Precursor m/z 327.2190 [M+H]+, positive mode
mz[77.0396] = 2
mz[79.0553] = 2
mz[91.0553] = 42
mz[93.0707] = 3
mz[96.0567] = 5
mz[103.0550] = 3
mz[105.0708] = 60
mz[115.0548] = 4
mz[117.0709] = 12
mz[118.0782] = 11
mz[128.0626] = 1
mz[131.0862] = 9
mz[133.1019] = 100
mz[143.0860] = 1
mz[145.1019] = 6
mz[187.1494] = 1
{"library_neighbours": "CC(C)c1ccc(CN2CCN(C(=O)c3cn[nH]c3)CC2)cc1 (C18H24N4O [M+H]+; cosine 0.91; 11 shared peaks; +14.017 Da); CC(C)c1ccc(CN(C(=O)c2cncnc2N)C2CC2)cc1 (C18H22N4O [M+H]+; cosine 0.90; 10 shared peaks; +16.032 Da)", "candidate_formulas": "C17H31N2O2P (-1.8 ppm), C19H26N4O (+3.3 ppm), C19H34S2 (+4.7 ppm), C12H23FN10 (+8.0 ppm), C16H32F2O2S (+8.0 ppm); 19 CHNOPSFCl formulas within 10 ppm", "formula": "C19H26N4O", "diagnostic_ions": "91.0553 = benzyl/tropylium", "name": "1-[4-(propan-2-yl)phenyl]-N-[1-(1H-1,2,4-triazol-3-yl)ethyl]cyclopentane-1-carboxamide", "smiles": "CC(C)c1ccc(C2(C(=O)NC(C)c3nc[nH]n3)CCCC2)cc1", "instrument": "Bruker timsTOF Pro 2", "collision_energy": "60 eV", "ccs": "185.8"}
